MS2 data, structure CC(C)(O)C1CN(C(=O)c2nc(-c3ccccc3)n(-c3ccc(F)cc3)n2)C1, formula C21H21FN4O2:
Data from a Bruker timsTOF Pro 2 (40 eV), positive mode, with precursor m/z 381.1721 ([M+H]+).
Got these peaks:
mz,intensity
135.0361,9
266.0729,100
284.0839,14
Collision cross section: 195.7
